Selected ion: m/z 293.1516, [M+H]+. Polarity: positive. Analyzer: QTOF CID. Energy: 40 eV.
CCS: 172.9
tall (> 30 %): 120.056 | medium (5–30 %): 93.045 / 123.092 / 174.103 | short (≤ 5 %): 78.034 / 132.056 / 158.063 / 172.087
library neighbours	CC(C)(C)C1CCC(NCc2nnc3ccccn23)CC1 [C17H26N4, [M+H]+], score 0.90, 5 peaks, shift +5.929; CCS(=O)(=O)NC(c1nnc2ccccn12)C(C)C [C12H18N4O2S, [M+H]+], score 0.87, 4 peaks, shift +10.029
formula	C16H16N6
rdbe	12
groups	nitrile, pyridine
smiles	CC(C)C(Nc1ccc(C#N)cn1)c1nnc2ccccn12
